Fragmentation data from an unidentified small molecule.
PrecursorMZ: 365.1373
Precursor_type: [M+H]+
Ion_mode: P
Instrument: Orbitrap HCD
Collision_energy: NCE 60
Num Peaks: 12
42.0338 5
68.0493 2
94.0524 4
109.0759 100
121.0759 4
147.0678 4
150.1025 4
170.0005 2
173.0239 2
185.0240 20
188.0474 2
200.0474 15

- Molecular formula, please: C17H21ClN4O3
- What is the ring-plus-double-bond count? 9
- Structure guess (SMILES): COc1cc(OC)c(NC(=O)CN2CCc3c(ncn3C)C2)cc1Cl
